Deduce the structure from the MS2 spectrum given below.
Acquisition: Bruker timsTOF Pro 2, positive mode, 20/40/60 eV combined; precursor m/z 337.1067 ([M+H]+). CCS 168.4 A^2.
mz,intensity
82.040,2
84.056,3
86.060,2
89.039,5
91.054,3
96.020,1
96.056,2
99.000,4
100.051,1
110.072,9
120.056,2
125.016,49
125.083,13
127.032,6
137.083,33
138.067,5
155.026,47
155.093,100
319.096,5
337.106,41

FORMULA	C15H17ClN4O3
GROUPS	amide, methoxy, benzene ring, aryl chloride
SMILES	COc1cccc(Cl)c1CC(=O)NC1CCOC1c1ncn[nH]1
